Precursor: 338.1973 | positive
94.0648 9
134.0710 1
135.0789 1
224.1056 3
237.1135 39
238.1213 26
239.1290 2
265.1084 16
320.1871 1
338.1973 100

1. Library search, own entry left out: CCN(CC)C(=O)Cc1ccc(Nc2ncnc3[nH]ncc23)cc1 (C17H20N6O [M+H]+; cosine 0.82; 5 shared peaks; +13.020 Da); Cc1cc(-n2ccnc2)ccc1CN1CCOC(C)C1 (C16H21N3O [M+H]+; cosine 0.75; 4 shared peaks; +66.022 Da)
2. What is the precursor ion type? [M+H]+
3. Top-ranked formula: C19H23N5O
4. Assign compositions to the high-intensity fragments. 265.1084 C15H13N4O+, 237.1135 C14H13N4+, 94.0648 C6H8N+
5. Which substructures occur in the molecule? amide, benzene ring, pyrimidine
6. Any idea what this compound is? N-BUTYL-2-{5,7-DIMETHYL-2-PHENYL-[1,2,4]TRIAZOLO[1,5-A]PYRIMIDIN-6-YL}ACETAMIDE
7. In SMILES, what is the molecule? CCCCNC(=O)Cc1c(C)nc2nc(-c3ccccc3)nn2c1C
8. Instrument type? Orbitrap ID-X
9. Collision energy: NCE 20/60 merged
